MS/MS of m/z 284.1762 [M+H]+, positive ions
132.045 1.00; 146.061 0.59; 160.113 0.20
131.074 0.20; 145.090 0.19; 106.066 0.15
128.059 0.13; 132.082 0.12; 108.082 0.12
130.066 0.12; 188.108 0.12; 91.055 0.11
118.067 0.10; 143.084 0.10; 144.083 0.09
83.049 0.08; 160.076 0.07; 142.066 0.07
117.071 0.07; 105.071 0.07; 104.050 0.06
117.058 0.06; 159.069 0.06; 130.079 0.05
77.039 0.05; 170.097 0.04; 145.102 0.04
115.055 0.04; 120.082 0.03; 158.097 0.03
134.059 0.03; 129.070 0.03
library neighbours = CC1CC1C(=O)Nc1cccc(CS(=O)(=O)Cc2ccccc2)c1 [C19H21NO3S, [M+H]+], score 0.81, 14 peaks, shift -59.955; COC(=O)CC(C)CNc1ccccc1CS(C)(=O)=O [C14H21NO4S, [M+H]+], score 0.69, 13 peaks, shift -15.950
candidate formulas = C17H21N3O (+1.6 ppm), C15H26NO2P (-4.2 ppm), C7H22FN9S (-4.8 ppm), C13H27ClFNO2 (-8.9 ppm); 15 CHNOPSFCl formulas within 10 ppm
formula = C17H21N3O
fragments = 160.113 C11H14N+, 146.061 C9H8NO+, 132.045 C8H6NO+
smiles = Cc1cc(C)n(Cc2cccc(NC(=O)C3CC3C)c2)n1
instrument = Bruker timsTOF Pro 2
collision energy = 40 eV
ccs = 167.2
